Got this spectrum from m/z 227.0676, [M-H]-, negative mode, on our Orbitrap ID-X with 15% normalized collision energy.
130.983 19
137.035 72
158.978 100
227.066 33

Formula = C9H12N2O5
